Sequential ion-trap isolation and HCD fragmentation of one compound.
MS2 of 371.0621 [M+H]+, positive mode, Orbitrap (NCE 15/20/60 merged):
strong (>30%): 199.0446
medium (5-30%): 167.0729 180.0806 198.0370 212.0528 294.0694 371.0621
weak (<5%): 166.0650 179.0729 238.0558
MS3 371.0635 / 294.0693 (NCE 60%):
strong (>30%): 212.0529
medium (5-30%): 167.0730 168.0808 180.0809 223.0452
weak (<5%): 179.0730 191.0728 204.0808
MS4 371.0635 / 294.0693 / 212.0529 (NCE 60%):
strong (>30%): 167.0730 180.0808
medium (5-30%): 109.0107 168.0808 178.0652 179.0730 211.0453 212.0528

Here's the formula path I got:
C17H15N4O2S2+, minus CH3NOS gives C16H12N3OS+, minus C3H2N2O gives C13H10NS+
Q: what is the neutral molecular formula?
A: C17H14N4O2S2
Q: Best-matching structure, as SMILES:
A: NC(=O)CSc1nnc(CN2c3ccccc3Sc3ccccc32)o1
